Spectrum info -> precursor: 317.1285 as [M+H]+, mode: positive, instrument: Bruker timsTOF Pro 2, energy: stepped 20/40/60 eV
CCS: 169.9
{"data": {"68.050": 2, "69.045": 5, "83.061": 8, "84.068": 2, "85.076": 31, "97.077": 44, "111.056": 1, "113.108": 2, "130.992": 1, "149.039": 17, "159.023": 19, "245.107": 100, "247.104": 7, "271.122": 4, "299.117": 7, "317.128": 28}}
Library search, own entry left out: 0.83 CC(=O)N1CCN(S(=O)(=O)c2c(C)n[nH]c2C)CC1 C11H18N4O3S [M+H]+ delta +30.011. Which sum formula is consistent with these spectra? C12H20N4O4S. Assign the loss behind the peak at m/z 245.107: C3H4O2. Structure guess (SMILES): CCn1cc(S(=O)(=O)N2CCN(C(=O)C(C)O)CC2)cn1.
